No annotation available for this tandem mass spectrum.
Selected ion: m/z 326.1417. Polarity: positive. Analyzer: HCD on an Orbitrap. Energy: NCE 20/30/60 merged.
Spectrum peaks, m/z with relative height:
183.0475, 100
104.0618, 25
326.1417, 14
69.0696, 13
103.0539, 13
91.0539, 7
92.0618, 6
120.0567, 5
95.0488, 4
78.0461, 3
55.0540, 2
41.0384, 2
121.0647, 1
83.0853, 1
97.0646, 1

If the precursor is [M+H]+, then M = 326.1417 - 1.0073 = 325.1344 Da.
Elemental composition C16H23NO4S (-1.1 ppm, RDBE 6), picked from 18 formulas within 5 ppm.
Interpreting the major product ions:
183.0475 C9H11O2S+, loss of C7H13NO2
104.0618 C8H8+, loss of C8H16NO4S
103.0539 C8H7+, loss of C8H17NO4S
91.0539 C7H7+, loss of C9H17NO4S; benzyl/tropylium
69.0696 C5H9+, loss of C11H15NO4S
Assign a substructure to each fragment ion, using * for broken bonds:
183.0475 *Cc1ccc(C)c(S(C)(=O)=O)c1
104.0618 *Cc1ccc(C)c(*)c1
103.0539 *Cc1ccc(C)c(*)c1
91.0539 *c1ccc(C)c(*)c1
Assigned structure Cc1ccc(CNC(=O)C2(C(C)C)COC2)cc1S(C)(=O)=O; molecular formula C16H23NO4S.
